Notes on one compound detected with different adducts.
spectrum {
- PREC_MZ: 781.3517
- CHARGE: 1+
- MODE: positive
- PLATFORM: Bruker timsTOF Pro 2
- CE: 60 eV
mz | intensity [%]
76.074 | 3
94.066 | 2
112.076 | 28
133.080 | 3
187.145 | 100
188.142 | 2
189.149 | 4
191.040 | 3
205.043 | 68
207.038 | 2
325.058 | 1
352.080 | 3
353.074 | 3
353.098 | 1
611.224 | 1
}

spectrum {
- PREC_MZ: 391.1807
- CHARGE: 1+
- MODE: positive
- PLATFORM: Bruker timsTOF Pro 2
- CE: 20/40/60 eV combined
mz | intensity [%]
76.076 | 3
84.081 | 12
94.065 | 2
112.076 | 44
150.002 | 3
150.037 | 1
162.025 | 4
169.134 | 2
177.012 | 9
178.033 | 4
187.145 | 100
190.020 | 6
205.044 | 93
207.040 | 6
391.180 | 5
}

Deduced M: 390.1722 from 781.3517 as [2M+H]+; 390.1734 from 391.1807 as [M+H]+.
1. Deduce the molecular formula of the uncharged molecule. C19H26N4O3S
2. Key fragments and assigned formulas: from the [M+H]+ precursor, 205.044 C10H9N2OS+; 187.145 C9H19N2O2+; 177.012 C8H5N2OS+; 112.076 C6H10NO+; 84.081 C5H10N+
3. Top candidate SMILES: CCc1ccc2nc(NC(=O)N3CCC(C(=O)NCCCO)CC3)sc2c1
